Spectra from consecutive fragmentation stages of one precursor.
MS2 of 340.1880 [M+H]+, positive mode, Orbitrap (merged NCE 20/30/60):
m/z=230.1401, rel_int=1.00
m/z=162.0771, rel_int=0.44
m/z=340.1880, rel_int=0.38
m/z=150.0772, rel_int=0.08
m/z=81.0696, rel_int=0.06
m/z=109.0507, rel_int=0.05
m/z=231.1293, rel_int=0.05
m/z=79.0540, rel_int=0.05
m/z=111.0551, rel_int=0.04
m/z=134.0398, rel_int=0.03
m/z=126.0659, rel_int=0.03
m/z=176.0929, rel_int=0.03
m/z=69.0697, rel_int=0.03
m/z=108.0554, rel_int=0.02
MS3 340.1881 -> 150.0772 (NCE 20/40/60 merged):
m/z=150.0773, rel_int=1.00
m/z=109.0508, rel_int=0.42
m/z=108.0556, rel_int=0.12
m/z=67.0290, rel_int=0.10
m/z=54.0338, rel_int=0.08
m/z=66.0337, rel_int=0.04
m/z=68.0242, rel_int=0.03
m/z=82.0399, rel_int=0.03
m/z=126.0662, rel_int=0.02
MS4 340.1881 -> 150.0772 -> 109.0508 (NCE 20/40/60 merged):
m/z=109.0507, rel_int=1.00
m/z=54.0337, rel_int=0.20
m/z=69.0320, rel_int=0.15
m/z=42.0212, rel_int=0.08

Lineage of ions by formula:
C17H22N7O+ -(C11H14N2O)-> C6H8N5+ -(C2H3N)-> C4H5N4+
FORMULA	C17H21N7O
SMILES	c1(C)cc(OCC2CCN(c3cc(C)nc4ncnn34)CC2)ncn1
